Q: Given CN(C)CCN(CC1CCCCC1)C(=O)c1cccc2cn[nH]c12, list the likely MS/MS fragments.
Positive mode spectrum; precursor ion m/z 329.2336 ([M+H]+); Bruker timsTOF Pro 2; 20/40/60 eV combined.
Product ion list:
90.0349; 3 | 117.0456; 8 | 144.0565; 25 | 145.0421; 19 | 188.0826; 34 | 284.1774; 100 | 329.2340; 21
CCS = 183.1
